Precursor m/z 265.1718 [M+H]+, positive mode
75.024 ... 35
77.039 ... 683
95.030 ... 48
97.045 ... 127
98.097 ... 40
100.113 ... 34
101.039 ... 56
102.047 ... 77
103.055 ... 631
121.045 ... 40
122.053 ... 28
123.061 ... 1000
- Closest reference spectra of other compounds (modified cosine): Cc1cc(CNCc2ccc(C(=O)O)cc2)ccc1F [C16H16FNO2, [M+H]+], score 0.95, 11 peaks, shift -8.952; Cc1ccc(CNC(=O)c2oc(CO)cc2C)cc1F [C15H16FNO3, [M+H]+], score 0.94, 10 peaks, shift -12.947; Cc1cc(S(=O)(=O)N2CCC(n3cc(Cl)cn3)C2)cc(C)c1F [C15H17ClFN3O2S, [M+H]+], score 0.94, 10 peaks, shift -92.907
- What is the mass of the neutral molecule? 264.1638
- Based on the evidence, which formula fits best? C15H21FN2O
- Formula, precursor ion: C15H22FN2O+
- Key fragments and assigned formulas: 123.061 C8H8F+; 121.045 C8H6F+; 102.047 C8H6+; 101.039 C8H5+; 100.113 C6H14N+; 98.097 C6H12N+; 97.045 C6H6F+; 95.030 C6H4F+
- Propose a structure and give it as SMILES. Cc1ccc(CNC(=O)N2CCCCC2C)cc1F
- Which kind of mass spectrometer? Bruker timsTOF Pro 2
- Collision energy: 60 eV
- CCS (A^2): 164.2
